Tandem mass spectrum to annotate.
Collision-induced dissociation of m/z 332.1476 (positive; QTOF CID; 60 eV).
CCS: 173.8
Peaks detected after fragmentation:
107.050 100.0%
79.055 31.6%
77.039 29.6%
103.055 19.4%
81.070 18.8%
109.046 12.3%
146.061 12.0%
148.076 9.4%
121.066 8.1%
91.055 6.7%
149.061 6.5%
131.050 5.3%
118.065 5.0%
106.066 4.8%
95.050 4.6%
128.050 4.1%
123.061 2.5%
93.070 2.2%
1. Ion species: [M+H]+
2. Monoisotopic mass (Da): 331.1395
3. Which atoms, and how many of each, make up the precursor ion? C16H21F3NO3+
4. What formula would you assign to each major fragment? 103.055 C8H7+, 79.055 C6H7+, 77.039 C6H5+
5. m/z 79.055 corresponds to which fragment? C6H7+
6. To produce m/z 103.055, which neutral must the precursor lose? C8H14F3NO3
7. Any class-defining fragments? 77.039 = phenyl
8. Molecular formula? C16H20F3NO3
9. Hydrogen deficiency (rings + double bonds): 6
10. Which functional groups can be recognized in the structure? amide, alcohol, benzene ring, trifluoromethyl
11. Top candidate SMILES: O=C(CCc1ccccc1OC(F)(F)F)NC1CCC(O)CC1
